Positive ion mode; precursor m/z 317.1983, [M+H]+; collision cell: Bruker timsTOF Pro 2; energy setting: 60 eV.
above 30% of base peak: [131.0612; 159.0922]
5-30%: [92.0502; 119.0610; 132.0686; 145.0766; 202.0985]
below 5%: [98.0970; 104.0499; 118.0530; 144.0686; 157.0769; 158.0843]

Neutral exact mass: 316.1899
What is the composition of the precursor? C17H25N4O2+
Main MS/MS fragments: 202.0985 C11H12N3O+, 159.0922 C10H11N2+, 145.0766 C9H9N2+, 132.0686 C8H8N2+, 131.0612 C8H7N2+, 119.0610 C7H7N2+, 118.0530 C7H6N2+, 98.0970 C6H12N+
What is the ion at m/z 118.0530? C7H6N2+
Proposed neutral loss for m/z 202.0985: C6H13NO
What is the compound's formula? C17H24N4O2
Index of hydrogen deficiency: 8
Which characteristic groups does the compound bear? alcohol; urea; benzene ring; piperidine; imidazole
Translate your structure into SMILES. C1CN(C(=O)NCCCc2nc3ccccc3[nH]2)CCC1(C)O
Library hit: N-[3-(1H-1,3-benzodiazol-2-yl)propyl]-4-hydroxy-4-methylpiperidine-1-carboxamide
